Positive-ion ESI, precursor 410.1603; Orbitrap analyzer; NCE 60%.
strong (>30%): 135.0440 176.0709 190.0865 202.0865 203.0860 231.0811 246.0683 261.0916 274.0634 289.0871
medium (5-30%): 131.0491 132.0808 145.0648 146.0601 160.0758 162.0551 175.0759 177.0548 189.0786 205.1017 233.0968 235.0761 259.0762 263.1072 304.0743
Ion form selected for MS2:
[M+H]+
Q: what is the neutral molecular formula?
C23H23NO6
Diagnostic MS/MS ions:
135.0440 = methylenedioxybenzyl or methoxybenzoyl
How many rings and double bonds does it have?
13
Classify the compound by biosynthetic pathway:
Alkaloids / Tyrosine alkaloids / Isoquinoline alkaloids
What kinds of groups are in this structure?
ester, tertiary amine, benzene ring
SMILES:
CC(=O)OC1Cc2cc3c(cc2C2N(C)Cc4c(ccc5c4OCO5)C12C)OCO3
Compound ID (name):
Acetylcorynoline
Dominant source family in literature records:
Papaveraceae
